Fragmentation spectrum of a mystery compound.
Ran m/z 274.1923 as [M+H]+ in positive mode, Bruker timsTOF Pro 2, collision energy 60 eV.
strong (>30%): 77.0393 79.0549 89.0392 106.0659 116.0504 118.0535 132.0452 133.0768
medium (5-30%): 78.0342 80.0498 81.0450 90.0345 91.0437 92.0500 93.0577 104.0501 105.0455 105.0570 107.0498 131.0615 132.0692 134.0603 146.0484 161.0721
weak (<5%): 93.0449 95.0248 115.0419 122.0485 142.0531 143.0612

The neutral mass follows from [M+H]+ as 274.1923 - 1.0073 = 273.1850 Da.
My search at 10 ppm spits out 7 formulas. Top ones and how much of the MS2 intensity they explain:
C13H24FN3O2 -0.8 ppm, 14%
C16H23N3O +3.3 ppm, 96%
C9H20FN9 +9.0 ppm, 55%
m/z 132.0452 cannot arise from C9H20FN9, but from C16H23N3O it is readily C8H6NO+.
C16H23N3O accounts for the largest share of fragment intensity and is selected (+3.3 ppm, RDBE 7).
Identify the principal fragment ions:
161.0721 C9H9N2O+, loss of C7H15N
133.0768 C8H9N2+, loss of C8H15NO
132.0692 C8H8N2+, loss of C8H16NO
132.0452 C8H6NO+, loss of C8H18N2
131.0615 C8H7N2+, loss of C8H17NO
118.0535 C7H6N2+, loss of C9H18NO
105.0455 C6H5N2+, loss of C10H19NO
79.0549 C6H7+, loss of C10H17N3O
77.0393 C6H5+, loss of C10H19N3O
Here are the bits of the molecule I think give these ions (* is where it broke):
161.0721 *Cc1c[nH]nc1-c1ccc(C)o1
79.0549 *CC1(C*)CCC1
Formula C16H23N3O - structure c1(C)ccc(-c2n[nH]cc2CNCC2(CC)CCC2)o1.
